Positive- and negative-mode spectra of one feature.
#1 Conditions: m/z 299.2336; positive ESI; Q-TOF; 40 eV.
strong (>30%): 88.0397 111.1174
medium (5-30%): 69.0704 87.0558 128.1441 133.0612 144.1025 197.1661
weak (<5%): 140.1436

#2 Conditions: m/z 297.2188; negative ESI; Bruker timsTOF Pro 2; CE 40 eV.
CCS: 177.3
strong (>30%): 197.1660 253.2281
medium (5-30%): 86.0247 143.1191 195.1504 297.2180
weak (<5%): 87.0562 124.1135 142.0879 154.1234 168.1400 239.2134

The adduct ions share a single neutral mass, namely 298.2263 from 299.2336 as [M+H]+, 298.2261 from 297.2188 as [M-H]-.
FORMULA: C16H30N2O3
FRAGMENTS: from the [M-H]- precursor, 253.2281 C15H29N2O-; 197.1660 C11H21N2O-; 195.1504 C11H19N2O-; 143.1191 C7H15N2O-; 86.0247 C3H4NO2-
SMILES: CCC(C)N(CC(=O)O)CC(=O)NC1CCCC(C)C1C
